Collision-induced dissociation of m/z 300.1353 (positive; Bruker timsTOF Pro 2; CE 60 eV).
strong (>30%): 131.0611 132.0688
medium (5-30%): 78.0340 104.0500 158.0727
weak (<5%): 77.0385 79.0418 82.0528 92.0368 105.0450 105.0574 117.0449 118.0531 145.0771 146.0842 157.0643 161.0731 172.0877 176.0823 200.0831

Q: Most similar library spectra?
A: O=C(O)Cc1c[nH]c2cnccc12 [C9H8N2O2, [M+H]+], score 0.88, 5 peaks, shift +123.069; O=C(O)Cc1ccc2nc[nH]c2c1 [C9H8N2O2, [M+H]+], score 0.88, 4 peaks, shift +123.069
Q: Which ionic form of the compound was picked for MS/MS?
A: [M+H]+
Q: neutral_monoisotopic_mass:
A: 299.1270
Q: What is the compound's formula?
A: C16H17N3O3
Q: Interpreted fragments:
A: 158.0727 C9H8N3+; 132.0688 C8H8N2+; 131.0611 C8H7N2+
Q: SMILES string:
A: Cc1cn2cc(C(=O)NC3CC3C3CC3C(=O)O)ccc2n1
